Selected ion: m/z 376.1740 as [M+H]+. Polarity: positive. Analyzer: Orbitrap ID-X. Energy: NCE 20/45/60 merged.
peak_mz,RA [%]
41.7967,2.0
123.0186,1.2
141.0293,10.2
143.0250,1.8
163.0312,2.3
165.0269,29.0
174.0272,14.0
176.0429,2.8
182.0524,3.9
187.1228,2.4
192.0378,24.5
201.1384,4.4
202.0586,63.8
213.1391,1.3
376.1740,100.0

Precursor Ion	C19H21F3N5+
Formula	C19H20F3N5
Smiles	c1cc(C(F)(F)F)nc(N2CC(n3c(C(C)(C)C)nc4ccccc43)C2)n1
